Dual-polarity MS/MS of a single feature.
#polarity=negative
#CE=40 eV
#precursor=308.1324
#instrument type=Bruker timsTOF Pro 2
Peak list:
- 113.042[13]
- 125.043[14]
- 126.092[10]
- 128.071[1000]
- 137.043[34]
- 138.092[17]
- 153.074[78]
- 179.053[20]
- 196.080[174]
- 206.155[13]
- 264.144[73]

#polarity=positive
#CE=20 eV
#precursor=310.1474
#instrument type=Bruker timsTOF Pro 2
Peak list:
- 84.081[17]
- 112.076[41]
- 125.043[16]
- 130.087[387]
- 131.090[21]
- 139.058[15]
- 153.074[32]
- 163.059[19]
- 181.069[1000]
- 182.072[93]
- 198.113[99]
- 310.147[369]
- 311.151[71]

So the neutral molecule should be 309.1397 from 308.1324 as [M-H]-; 309.1401 from 310.1474 as [M+H]+.
{"formula": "C16H23NO3S", "fragments": "from the [M-H]- precursor, 264.144 C15H22NOS-; 196.080 C10H14NOS-; 153.074 C9H13S-; 137.043 C8H9S-; 128.071 C6H10NO2-", "smiles": "Cc1cc(CCCC(=O)N2CCC(C)(C(=O)O)C2)c(C)s1"}
